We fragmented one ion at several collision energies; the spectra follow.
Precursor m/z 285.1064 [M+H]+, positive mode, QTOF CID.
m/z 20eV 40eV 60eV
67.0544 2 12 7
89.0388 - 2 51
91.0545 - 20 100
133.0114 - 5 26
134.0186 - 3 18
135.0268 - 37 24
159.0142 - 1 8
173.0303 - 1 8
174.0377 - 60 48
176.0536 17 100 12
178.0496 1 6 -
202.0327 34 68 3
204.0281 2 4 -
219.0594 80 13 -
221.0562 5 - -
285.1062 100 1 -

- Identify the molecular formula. C16H16N2OS
- What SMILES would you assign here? Cc1nc(-c2ccc(C(=O)NC3CC=CC3)cc2)cs1
- Putative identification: N-(cyclopent-3-en-1-yl)-4-(2-methyl-1,3-thiazol-4-yl)benzamide
